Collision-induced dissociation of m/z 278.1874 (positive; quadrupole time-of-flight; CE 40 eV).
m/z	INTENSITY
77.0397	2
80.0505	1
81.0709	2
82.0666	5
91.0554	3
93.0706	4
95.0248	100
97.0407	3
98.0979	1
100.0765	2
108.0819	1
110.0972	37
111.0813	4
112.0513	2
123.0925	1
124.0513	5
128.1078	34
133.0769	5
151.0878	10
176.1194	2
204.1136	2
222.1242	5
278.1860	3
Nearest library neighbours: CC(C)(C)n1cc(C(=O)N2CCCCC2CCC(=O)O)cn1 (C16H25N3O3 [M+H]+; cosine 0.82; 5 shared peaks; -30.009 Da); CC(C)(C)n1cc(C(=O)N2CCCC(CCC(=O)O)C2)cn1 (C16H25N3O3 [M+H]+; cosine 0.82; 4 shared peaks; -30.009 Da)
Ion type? [M+H]+
Molecular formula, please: C15H23N3O2
Anyone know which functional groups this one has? amide; pyrrolidine; pyrazole
Propose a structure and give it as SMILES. CC(C)Cn1nccc1C(=O)N1CCCC12CCOC2
